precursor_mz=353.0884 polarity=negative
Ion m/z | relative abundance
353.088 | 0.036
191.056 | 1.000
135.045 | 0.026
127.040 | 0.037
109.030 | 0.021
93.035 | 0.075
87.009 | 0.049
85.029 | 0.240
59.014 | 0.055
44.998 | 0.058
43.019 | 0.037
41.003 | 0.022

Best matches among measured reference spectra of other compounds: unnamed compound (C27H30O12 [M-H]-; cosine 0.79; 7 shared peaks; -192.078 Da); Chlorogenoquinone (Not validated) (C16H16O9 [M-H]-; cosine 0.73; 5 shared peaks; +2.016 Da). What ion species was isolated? [M-H]-. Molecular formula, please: C16H18O9. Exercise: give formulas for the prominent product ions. 191.056 C7H11O6-, 127.040 C6H7O3-, 93.035 C6H5O-, 87.009 C3H3O3-, 85.029 C4H5O2-, 59.014 C2H3O2-, 44.998 CHO2-, 43.019 C2H3O-. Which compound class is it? Organooxygen compounds / Alcohols and polyols. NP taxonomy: Shikimates and Phenylpropanoids / Phenylpropanoids (C6-C3) / Cinnamic acids and derivatives. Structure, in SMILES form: O=C(C=Cc1ccc(O)c(O)c1)OC1(C(=O)O)CC(O)C(O)C(O)C1. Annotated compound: 1-Caffeoylquinic acid. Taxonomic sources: Morus alba, Cynara cardunculus, Xanthium strumarium. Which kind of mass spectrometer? Orbitrap ID-X, MSn scans merged into one pseudo-MS2. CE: stepped or merged NCE 15/20/40/60.
